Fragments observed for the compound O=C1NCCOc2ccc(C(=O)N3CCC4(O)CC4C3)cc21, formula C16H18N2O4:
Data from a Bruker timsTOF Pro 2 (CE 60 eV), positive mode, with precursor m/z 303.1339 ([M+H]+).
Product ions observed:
77.039,23; 79.018,273; 79.054,32; 81.034,33; 91.018,132; 103.019,49; 106.066,67; 116.050,22; 118.029,51; 119.013,308; 134.061,34; 144.046,25; 147.008,999; 162.055,82; 190.051,101
CCS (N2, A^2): 172.7
